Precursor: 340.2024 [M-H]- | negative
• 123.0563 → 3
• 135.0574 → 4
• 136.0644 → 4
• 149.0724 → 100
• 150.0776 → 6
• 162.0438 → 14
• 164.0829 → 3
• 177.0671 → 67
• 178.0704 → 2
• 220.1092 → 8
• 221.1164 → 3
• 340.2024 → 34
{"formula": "C20H27N3O2", "smiles": "Cc1nc(C)c(CCC(=O)NC(C)C(C)(C)c2ccccc2)c(=O)[nH]1", "instrument": "Bruker timsTOF Pro 2", "collision_energy": "40 eV", "ccs": "186.2"}
